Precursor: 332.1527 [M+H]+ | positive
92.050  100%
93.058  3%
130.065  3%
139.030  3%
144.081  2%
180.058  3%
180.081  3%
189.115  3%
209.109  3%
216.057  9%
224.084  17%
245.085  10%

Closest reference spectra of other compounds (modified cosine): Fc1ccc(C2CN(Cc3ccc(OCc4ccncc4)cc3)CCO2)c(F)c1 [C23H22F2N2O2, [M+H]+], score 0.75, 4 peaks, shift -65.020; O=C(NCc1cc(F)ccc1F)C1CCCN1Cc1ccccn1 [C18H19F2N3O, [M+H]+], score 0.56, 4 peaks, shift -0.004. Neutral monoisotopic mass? 331.1451. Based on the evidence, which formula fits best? C18H22ClN3O. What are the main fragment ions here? 245.085 C14H14ClN2+; 224.084 C12H15ClNO+; 180.058 C10H11ClN+; 139.030 C8H8Cl+; 130.065 C9H8N+; 93.058 C6H7N+; 92.050 C6H6N+. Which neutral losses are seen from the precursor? C4H9NO (morpholine) to 245.085. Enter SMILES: Clc1ccccc1C(CNCc1cccnc1)N1CCOCC1. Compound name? [2-(2-chlorophenyl)-2-(morpholin-4-yl)ethyl][(pyridin-3-yl)methyl]amine. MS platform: Bruker timsTOF Pro 2. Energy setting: 40 eV. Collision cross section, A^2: 171.1.
